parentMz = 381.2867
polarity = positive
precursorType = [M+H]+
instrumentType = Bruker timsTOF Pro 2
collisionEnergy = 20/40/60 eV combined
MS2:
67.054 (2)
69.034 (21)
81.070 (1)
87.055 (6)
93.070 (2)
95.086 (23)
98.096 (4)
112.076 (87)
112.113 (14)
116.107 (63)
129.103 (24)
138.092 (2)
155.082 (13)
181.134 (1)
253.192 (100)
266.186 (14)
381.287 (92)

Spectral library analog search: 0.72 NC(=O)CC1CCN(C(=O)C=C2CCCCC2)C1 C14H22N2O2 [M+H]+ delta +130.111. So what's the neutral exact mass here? 380.2787. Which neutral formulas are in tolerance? C17H37FN4O4 (-1.2 ppm), C20H36N4O3 (+1.8 ppm), C18H41N2O4P (-2.6 ppm), C17H40N4O3S (-7.1 ppm); 20 CHNOPSFCl formulas within 10 ppm. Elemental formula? C20H36N4O3. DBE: 5. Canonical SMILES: CC1(C)CN(C2(CNC(=O)NCCNC(=O)C3CC3)CCCCC2)CCO1.
